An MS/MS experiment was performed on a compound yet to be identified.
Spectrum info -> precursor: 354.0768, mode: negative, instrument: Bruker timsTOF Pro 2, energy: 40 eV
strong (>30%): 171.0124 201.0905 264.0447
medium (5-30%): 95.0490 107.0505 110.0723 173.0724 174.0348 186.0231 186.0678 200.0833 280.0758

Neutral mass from [M-H]-: 354.0768 + 1.0073 = 355.0841 Da.
Elemental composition C14H17N3O6S (+0.8 ppm, RDBE 8), picked from 111 formulas within 10 ppm.
Main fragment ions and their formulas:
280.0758 C12H14N3O3S-, loss of C2H2O3
264.0447 C11H10N3O3S-, loss of C3H6O3
186.0231 C7H8NO3S-, loss of C7H8N2O3
171.0124 C7H7O3S-, loss of C7H9N3O3
110.0723 C5H8N3-, loss of C9H8O6S
107.0505 C7H7O-, loss of C7H9N3O5S
Observed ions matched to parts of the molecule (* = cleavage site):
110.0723 *Nc1cc(C)n(C)n1
Confirmed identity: 5-[(1,5-dimethyl-1H-pyrazol-3-yl)sulfamoyl]-2,3-dimethoxybenzoic acid, C14H17N3O6S, COc1cc(S(=O)(=O)Nc2cc(C)n(C)n2)cc(C(=O)O)c1OC
